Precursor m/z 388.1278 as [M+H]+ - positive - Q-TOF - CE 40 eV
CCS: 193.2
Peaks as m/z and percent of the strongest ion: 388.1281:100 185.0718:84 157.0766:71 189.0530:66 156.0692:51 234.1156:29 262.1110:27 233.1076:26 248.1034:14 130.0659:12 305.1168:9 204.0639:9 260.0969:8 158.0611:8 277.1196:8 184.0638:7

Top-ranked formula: C20H16F3N3O2
Annotated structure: O=C(NCc1cccc(OCC(F)(F)F)c1)c1cnnc(-c2ccccc2)c1
